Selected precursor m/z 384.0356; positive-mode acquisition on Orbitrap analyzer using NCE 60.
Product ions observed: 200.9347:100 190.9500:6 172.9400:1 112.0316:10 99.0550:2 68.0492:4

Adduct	[M+H]+
Formula	C15H15BrFN3O3
Fragments	200.9347 C7H3BrFO+; 68.0492 C4H6N+
Name	(3R,5R)-1-(3-bromo-5-fluorobenzoyl)-5-(5-ethyl-1,3,4-oxadiazol-2-yl)pyrrolidin-3-ol
Smiles	CCc1nnc(C2CC(O)CN2C(=O)c2cc(F)cc(Br)c2)o1
